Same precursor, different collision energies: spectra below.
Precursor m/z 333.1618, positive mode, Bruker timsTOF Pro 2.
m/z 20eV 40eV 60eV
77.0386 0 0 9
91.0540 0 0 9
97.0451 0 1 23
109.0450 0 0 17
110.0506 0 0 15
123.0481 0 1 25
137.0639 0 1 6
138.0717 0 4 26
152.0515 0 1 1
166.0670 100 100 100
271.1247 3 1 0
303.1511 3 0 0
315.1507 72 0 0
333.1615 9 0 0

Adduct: [M+H]+
Fragments: 315.1507 C18H20FN2O2+, 166.0670 C9H9FNO+, 138.0717 C8H9FN+, 123.0481 C7H6FN+, 109.0450 C7H6F+, 97.0451 C6H6F+
Formula: C18H21FN2O3
Smiles: CCOc1ccc(NC(=O)c2ccc(N(C)C)cc2F)cc1CO
